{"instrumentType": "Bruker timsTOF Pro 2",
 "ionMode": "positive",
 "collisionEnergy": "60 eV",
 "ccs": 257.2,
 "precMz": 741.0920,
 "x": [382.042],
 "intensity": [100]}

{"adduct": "[2M+Na]+", "formula": "C15H13N5O2S2"}
